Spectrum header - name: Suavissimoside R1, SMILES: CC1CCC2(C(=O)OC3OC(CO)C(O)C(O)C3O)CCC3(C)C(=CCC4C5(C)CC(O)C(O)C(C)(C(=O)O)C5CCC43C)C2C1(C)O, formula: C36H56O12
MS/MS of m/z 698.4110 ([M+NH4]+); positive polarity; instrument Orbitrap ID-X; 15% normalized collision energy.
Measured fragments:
strong (>30%): 501.322 [C30H45O6+] 455.316 [C29H43O4+] 473.327 [C29H45O5+] 519.332 [C30H47O7+]
medium (5-30%): 437.306 [C29H41O3+] 483.311 [C30H43O5+] 180.087 698.410
